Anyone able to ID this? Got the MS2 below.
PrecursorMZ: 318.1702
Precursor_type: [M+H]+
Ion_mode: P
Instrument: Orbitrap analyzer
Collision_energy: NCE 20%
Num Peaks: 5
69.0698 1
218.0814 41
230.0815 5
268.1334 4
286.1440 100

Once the [M+H]+ adduct is accounted for, M = 318.1702 - 1.0073 = 317.1629 Da.
5 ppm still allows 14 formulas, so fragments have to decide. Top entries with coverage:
C9H25FN5O4P +0.3 ppm, 100%
C18H23NO4 +0.7 ppm, 98%
C8H21F2N7O4 +1.9 ppm, 98%
Fragment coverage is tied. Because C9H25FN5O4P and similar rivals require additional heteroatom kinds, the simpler C18H23NO4 is chosen (+0.7 ppm; RDBE 8).
Fragment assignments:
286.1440 C17H20NO3+, loss of methanol (CH4O)
268.1334 C17H18NO2+, loss of CH6O2
230.0815 C13H12NO3+, loss of C5H12O
218.0814 C12H12NO3+, loss of C6H12O
Pretty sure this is Haplophyllidine, C18H23NO4, SMILES COc1c2c(nc3occc13)C(CC=C(C)C)(OC)C(O)CC2.
Isomers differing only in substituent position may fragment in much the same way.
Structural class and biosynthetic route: Alkaloids / Anthranilic acid alkaloids / Quinoline alkaloids
Top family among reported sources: Rutaceae
